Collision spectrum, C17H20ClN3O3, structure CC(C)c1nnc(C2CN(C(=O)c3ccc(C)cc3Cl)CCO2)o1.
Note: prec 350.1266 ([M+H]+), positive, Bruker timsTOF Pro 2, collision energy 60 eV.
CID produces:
125.016 999 C7H6Cl+
153.011 741 C8H6ClO+
89.039 311 C7H5+
99.000 111
90.047 51 C7H6+
